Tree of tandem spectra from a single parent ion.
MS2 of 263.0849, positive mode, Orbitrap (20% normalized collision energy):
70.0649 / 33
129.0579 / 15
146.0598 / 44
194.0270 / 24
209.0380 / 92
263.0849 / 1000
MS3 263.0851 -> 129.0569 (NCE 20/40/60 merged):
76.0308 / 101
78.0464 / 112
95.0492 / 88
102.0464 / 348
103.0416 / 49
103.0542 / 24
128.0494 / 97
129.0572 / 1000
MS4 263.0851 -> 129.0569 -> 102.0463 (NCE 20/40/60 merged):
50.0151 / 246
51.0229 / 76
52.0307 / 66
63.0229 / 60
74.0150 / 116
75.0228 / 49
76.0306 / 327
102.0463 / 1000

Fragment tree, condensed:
C13H15N2O2S+ -(C4H8NO2S)-> C9H7N+ -(CHN)-> C8H6+
adduct: [M+H]+
formula: C13H14N2O2S
smiles: O=S(=O)(NCC1CC1)c1ccc2ncccc2c1
